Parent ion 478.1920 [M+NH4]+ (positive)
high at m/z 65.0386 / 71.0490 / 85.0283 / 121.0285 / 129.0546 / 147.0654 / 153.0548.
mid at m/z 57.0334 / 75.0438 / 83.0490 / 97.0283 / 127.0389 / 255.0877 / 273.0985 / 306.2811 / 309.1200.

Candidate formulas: C20H28O12 (+0.2 ppm), C23H31Cl2FO4 (-0.4 ppm), C14H29F4N2O8P (-3.5 ppm); 145 CHNOPSFCl formulas within 5 ppm. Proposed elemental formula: C20H28O12. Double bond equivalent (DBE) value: 7. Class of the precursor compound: Organic oxygen compounds > Organooxygen compounds > Carbohydrates and carbohydrate conjugates. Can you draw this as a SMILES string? COC(=O)c1ccccc1OC1OC(CO)C(O)C(O)C1OC1OC(C)C(O)C(O)C1O. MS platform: Orbitrap ID-X, MSn scans merged into one pseudo-MS2. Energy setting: stepped or merged NCE 15/20/40/60.
